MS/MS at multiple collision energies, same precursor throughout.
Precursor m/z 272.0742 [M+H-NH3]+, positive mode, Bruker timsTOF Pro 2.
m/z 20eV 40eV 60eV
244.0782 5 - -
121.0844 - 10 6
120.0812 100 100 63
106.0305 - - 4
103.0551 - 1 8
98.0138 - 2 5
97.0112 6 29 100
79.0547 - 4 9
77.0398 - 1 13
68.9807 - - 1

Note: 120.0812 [C8H10N+] is the top peak at low CE, replaced by 97.0112 [C5H5S+] once the energy is high.
Formula	C15H16N2O2S
Smiles	C(=O)(Cc1cccs1)NC(C)(C(N)=O)c1ccccc1
